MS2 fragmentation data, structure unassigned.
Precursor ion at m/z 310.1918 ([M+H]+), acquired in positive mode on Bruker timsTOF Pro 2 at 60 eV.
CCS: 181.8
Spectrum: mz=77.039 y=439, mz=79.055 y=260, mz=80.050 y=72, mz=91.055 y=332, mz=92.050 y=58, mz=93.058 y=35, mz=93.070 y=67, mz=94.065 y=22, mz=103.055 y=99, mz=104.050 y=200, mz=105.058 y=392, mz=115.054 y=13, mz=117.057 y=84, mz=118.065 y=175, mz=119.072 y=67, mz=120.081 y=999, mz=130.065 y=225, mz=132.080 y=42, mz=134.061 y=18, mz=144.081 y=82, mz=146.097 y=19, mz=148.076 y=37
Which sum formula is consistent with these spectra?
C19H23N3O
Deduced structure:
CN(C)c1cccc(C(=O)N2CCC(c3ccncc3)CC2)c1
